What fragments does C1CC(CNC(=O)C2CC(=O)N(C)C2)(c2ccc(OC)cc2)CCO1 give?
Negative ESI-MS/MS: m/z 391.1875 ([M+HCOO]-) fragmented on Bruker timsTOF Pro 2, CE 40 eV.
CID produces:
145.0658	2	C10H9O-
146.0717	6
161.0967	19	C11H13O-
175.0745	3	C11H11O2-
176.0843	83	C11H12O2-
302.1394	40	C17H20NO4-
315.1712	4	C18H23N2O3-
345.1805	100	C19H25N2O4-
